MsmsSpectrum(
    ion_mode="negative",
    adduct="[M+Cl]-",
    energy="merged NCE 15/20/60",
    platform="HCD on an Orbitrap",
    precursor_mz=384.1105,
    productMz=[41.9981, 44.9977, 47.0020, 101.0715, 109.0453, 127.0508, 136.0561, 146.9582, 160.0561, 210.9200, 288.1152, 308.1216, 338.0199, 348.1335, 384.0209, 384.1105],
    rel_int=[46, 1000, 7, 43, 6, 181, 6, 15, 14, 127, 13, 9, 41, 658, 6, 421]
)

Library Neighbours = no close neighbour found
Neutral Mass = 349.1413
Formula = C15H19F4N3O2
Precursor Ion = C15H19ClF4N3O2-
Fragments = 348.1335 C15H18F4N3O2-; 127.0508 C5H7N2O2-; 101.0715 C4H9N2O-; 41.9981 CNO-
Smiles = CCNC(=O)CNC(=O)C(NCC(F)(F)F)c1ccc(F)cc1C
